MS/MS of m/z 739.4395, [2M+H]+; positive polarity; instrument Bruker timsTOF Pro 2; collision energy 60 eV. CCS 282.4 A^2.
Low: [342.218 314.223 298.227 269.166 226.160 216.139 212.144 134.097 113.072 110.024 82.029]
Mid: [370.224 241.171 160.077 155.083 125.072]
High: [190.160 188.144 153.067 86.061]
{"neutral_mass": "369.2165", "precursor_ion": "C40H55N10O4+", "formula": "C20H27N5O2", "rdbe": "10", "groups": "amide, benzene ring", "smiles": "CN(C)C(=O)Cn1cc(C(=O)N2CCc3ccc(C(C)(C)C)cc3C2)nn1"}
